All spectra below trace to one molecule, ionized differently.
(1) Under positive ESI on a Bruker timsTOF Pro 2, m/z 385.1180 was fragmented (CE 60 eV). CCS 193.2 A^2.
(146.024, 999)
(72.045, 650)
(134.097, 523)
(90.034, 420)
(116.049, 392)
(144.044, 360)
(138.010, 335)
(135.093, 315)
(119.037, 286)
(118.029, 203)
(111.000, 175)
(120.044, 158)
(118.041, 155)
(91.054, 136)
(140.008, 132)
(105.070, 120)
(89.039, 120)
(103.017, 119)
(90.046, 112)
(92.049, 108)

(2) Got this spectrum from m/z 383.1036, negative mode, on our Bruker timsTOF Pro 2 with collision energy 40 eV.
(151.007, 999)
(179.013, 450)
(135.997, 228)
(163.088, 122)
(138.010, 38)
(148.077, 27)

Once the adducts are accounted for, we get 384.1107 from 385.1180 as [M+H]+, 384.1109 from 383.1036 as [M-H]-.
formula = C18H17ClN6O2
fragments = from the [M-H]- precursor, 179.013 C7H4ClN4-; 163.088 C9H11N2O-
smiles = CN(C)C(=O)c1ccc(NC(=O)Cn2nnc(-c3cccc(Cl)c3)n2)cc1
